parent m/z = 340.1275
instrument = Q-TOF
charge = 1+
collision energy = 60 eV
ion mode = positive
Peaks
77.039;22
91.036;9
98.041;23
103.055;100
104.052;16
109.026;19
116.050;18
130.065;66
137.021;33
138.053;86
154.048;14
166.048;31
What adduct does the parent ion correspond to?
[M+H]+
Candidate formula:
C16H16F3N3O2
Enter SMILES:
C(#N)c1ccc(CCC(=O)N2CC(C(N)=O)C(C(F)(F)F)C2)cc1
Compound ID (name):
(3S,4S)-1-[3-(4-cyanophenyl)propanoyl]-4-(trifluoromethyl)pyrrolidine-3-carboxamide
